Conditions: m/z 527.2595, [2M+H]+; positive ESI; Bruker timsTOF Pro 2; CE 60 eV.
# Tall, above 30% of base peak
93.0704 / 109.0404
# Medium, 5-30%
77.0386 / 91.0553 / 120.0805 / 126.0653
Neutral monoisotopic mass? 263.1270. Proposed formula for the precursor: C26H35N6O6+. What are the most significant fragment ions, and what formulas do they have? 126.0653 C5H8N3O+, 120.0805 C8H10N+, 109.0404 C5H5N2O+, 93.0704 C7H9+, 91.0553 C7H7+, 77.0386 C6H5+. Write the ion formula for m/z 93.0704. C7H9+. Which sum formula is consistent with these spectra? C13H17N3O3. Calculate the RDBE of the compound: 7. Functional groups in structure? carboxylic acid; amide; pyrazole. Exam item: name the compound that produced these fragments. rac-(1R,5R,6S)-6-(4-methyl-1H-pyrazole-3-amido)bicyclo[3.2.0]heptane-3-carboxylic acid. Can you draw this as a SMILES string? c1[nH]nc(C(=O)NC2CC3CC(C(=O)O)CC32)c1C.
